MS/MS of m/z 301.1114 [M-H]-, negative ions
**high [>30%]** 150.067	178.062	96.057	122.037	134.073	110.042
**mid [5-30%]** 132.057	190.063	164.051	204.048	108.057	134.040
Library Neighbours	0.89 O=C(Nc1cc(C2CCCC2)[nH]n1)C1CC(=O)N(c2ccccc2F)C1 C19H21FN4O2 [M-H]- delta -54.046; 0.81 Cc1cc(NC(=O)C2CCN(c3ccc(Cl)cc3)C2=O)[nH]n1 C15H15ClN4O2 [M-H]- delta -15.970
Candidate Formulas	C15H15FN4O2 (+2.6 ppm), C8H23N4O4PS (+3.0 ppm), C11H21ClF2N2O3 (-7.3 ppm); 42 CHNOPSFCl formulas within 10 ppm
Formula	C15H15FN4O2
Fragments	178.062 C8H8N3O2-, 150.067 C7H8N3O-, 134.073 C7H8N3-
Smiles	Cc1cc(NC(=O)C2CC(=O)N(c3ccc(F)cc3)C2)[nH]n1
Instrument	Bruker timsTOF Pro 2
Collision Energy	40 eV
Ccs	174.3
